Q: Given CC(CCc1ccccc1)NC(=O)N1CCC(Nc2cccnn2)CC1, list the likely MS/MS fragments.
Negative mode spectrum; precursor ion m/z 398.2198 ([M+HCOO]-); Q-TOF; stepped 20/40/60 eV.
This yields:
DOMINANT [30-100%]	177.114 [C9H13N4-]
INTERMEDIATE [5-30%]	94.041 [C4H4N3-],352.214 [C20H26N5O-]
Collision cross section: 201.5
